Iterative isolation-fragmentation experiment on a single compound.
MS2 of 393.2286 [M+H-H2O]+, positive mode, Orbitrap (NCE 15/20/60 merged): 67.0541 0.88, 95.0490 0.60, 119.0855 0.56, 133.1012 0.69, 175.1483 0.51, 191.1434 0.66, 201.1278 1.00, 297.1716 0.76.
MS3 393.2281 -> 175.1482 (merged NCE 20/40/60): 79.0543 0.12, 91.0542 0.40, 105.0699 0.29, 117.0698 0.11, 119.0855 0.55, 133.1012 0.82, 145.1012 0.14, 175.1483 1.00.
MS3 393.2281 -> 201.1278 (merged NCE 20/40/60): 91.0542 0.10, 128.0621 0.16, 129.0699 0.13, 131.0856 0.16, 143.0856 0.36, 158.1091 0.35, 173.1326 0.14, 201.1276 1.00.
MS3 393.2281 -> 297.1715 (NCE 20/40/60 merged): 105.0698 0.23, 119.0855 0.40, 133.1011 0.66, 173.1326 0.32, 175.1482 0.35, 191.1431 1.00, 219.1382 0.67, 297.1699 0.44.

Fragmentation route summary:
C22H33O6+ -(C8H16O5)-> C14H17O+
C22H33O6+ -(C6H8O)-> C16H25O5+
Predicted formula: C22H34O7
Pathway/superclass/class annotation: Terpenoids / Diterpenoids / Labdane diterpenoids
Structure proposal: C=CC1(C)CC(=O)C2(O)C(C)(O1)C(OC(C)=O)C(O)C1C(C)(C)CCC(O)C12C
What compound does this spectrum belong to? forskolin
It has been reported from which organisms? Plectranthus barbatus
